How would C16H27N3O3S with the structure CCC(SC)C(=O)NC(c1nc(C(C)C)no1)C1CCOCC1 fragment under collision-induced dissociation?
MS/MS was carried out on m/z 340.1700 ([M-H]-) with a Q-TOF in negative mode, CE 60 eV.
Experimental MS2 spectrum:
mz	I(rel)	Ion
137.036	100
124.028	11
110.061	6	C6H8NO-
110.063	3
125.072	2	C6H9N2O-
CCS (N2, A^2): 183.2
